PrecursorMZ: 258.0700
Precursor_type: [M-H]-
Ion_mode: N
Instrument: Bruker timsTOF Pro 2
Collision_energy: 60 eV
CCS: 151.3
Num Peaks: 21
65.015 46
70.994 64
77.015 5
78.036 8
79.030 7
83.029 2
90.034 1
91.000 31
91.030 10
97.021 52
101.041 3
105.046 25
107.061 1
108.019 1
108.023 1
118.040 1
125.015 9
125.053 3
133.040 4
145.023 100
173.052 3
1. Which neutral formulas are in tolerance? C10H11F2N3O3 (+1.7 ppm), C8H13F4N3S (+2.5 ppm), C14H14NO2P (+4.1 ppm), C9H16ClF2NO3 (-5.4 ppm), C11H18NO2PS (-8.9 ppm); 24 CHNOPSFCl formulas within 10 ppm
2. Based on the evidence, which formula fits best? C10H11F2N3O3
3. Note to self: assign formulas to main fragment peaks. 91.000 C3HF2O-, 70.994 C3FO-, 65.015 C3HN2-
4. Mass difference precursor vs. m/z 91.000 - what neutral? C7H9N3O2
5. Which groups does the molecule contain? carboxylic acid, amide, pyrazole
6. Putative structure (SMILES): C(F)(F)C1(C(=O)Nc2cc(C(=O)O)[nH]n2)CCC1
